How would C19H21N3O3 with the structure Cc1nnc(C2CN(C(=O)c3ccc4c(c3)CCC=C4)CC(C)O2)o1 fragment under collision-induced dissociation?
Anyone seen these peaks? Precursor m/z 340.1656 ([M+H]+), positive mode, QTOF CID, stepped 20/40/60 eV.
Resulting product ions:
strong (>30%): 157.066 [C11H9O+]
medium (5-30%): 127.055 [C10H7+] 128.063 [C10H8+] 129.070 [C10H9+] 340.167 [C19H22N3O3+]
